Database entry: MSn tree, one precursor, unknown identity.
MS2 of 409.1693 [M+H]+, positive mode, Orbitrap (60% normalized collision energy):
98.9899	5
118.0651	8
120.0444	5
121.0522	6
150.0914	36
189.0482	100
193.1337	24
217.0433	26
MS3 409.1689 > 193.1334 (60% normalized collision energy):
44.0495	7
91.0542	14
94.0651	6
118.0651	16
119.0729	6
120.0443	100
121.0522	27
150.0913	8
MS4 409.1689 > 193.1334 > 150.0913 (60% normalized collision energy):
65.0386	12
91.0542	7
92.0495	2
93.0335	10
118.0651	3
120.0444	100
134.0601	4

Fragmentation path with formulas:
C22H25N4O2S+ -(C11H8N2OS)-> C11H17N2O+ -(C2H5N)-> C9H12NO+
1. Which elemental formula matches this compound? C22H24N4O2S
2. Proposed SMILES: COc1ccccc1N1CCN(C(=O)Cc2csc(Nc3ccccc3)n2)CC1
